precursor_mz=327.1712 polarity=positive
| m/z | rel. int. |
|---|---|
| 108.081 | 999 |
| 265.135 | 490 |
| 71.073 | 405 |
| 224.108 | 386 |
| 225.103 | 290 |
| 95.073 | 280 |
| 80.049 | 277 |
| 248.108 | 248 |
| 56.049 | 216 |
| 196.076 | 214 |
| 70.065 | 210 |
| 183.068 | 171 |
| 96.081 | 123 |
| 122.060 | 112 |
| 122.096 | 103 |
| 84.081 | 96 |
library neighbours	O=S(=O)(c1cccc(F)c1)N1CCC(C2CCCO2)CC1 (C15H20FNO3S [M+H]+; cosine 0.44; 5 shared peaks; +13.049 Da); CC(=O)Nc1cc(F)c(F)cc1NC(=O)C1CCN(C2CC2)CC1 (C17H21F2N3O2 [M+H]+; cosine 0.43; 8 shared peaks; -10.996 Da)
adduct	[M+H]+
formula	C19H22N2O3
groups	lactam, benzene ring
name	Humantenmine
smiles	CCC1=NC2CC3(C(=O)N(OC)c4ccccc43)C3CC1C2CO3
reported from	Gelsemium elegans, Gelsemium sempervirens
instrument	Orbitrap ID-X
collision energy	NCE 60%
